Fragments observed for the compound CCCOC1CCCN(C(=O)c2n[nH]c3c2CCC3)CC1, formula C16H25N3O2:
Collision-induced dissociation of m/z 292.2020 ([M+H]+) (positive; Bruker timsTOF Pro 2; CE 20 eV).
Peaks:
Major (over 30%): 135.056 / 232.145 / 292.202. Moderate (5 to 30%): 98.097. Minor (up to 5%): 152.082 / 164.082 / 178.098.
Collision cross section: 166.8
